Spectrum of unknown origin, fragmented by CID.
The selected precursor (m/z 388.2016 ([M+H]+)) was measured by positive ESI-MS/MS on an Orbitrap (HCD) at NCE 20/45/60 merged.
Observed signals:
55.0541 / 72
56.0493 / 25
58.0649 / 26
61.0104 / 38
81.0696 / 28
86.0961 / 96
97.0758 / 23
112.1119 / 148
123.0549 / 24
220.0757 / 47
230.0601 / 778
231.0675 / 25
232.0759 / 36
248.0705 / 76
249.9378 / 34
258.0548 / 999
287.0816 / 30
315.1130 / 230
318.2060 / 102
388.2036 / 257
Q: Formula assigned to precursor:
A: C24H26N3O2+
Q: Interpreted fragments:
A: 315.1130 C20H15N2O2+, 258.0548 C17H8NO2+, 230.0601 C16H8NO+
Q: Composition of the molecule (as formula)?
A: C24H25N3O2
Q: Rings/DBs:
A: 14
Q: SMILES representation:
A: CCN(CC)CCCNC(=O)c1cnc2c3c(cccc13)-c1ccccc1C2=O
